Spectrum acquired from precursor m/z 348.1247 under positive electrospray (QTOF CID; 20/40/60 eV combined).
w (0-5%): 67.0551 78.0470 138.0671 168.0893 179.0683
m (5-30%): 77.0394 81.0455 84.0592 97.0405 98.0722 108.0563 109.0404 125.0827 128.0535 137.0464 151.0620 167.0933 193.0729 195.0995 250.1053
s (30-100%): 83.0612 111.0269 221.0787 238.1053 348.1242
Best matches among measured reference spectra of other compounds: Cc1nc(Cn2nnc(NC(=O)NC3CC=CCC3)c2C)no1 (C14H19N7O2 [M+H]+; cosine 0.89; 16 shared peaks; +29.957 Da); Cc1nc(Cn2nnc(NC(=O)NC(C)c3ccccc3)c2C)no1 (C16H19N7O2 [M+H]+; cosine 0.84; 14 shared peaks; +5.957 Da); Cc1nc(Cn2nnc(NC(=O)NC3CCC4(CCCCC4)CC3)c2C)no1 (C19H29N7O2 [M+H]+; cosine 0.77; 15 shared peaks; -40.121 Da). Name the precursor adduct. [M+H]+. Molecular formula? C14H17N7O2S. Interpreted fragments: 238.1053 C8H12N7O2+; 221.0787 C8H9N6O2+; 111.0269 C6H7S+. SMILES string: Cc1nc(Cn2nnc(NC(=O)NCCc3cccs3)c2C)no1.
